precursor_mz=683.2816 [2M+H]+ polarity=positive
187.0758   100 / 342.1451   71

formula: C18H19N3O4
smiles: c1c(C(C)C)ccc2occ(C(=O)N3CCOCC3c3ncon3)c12
instrument: Bruker timsTOF Pro 2
collision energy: 20/40/60 eV combined
ccs: 248.6
